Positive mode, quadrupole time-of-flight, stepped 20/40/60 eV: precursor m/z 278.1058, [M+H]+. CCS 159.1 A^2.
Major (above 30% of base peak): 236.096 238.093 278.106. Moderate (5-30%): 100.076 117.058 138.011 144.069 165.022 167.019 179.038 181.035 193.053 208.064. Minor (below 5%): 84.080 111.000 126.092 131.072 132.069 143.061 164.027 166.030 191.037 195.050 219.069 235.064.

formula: C14H16ClN3O
groups: amide, aniline nitrogen, nitrile, benzene ring, aryl chloride
smiles: CC(=O)N1CCCN(c2cc(Cl)ccc2C#N)CC1
